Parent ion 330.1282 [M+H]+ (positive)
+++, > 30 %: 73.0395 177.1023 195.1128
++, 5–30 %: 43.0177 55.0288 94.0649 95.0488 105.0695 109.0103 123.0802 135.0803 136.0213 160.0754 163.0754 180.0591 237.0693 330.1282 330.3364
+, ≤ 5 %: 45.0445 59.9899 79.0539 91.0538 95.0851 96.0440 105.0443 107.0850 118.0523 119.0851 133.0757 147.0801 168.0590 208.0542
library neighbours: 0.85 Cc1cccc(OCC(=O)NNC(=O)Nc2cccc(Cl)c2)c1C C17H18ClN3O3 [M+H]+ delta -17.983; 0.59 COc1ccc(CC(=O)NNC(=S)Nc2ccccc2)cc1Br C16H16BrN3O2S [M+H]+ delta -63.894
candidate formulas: C16H24ClNO2S (-2.1 ppm), C8H21FN7O2PS (+3.1 ppm), C17H19N3O2S (+3.4 ppm); 24 CHNOPSFCl formulas within 5 ppm
formula: C17H19N3O2S
precursor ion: C17H20N3O2S+
fragments: 195.1128 C10H15N2O2+, 177.1023 C10H13N2O+, 73.0395 C2H5N2O+
smiles: Cc1ccc(C)c(OCC(=O)NNC(=S)Nc2ccccc2)c1
name: 2-[(2,5-dimethylphenoxy)acetyl]-N-phenylhydrazinecarbothioamide
instrument: Orbitrap ID-X
collision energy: merged NCE 15/20/60
